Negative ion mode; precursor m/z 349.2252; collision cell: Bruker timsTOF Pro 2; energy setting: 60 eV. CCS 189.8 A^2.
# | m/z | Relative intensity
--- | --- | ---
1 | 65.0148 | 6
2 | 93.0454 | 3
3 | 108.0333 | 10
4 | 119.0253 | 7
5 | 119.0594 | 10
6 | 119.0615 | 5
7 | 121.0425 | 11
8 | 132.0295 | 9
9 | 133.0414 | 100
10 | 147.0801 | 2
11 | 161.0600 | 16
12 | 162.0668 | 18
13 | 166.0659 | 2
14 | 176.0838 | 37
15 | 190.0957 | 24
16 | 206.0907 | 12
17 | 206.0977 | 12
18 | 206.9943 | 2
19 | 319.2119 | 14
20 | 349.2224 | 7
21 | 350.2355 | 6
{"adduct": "[M-H]-", "neutral_mass": "350.2318", "candidate_formulas": "C18H30N4O3 (+2.0 ppm), C16H35N2O4P (-2.8 ppm), C11H27FN10O2 (+6.4 ppm), C15H34N4O3S (-7.7 ppm), C13H28F2N8O (-8.4 ppm); 20 CHNOPSFCl formulas within 10 ppm", "formula": "C18H30N4O3", "fragments": "176.0838 C9H10N3O-; 162.0668 C8H8N3O-; 133.0414 C7H5N2O-", "smiles": "C(=O)(c1c[nH]nc1C1CCOCC1)N(C)CCN1CC(C)OC(C)C1"}
